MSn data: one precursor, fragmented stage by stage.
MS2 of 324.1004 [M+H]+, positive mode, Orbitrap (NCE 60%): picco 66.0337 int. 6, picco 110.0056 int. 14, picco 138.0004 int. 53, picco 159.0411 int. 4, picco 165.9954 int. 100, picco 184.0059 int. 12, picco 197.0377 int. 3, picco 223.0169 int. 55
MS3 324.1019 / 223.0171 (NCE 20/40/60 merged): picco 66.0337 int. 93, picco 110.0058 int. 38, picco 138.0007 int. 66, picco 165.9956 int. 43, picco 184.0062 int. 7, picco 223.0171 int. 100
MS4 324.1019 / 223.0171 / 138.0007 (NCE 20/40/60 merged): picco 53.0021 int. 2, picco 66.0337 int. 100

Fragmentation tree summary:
C14H18N3O4S+, minus C5H11NO gives C9H7N2O3S+
1. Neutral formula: C14H17N3O4S
2. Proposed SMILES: Cn1c(=O)c2cc(C(=O)NCC3CCCO3)sc2n(C)c1=O
